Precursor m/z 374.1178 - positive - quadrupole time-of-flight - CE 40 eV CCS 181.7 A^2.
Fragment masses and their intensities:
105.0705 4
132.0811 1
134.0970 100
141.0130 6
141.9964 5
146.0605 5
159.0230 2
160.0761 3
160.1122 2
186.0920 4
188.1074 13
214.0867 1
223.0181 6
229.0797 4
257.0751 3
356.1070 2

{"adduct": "[M+H]+", "neutral_mass": "373.1096", "formula": "C18H19N3O4S", "fragments": "188.1074 C12H14NO+; 141.0130 C5H5N2OS+; 134.0970 C9H12N+", "groups": "carboxylic acid; amide; lactam; benzene ring; thiazole", "smiles": "Cc1cccc(N2CC(C(=O)NCc3nc(C(=O)O)cs3)CC2=O)c1C"}
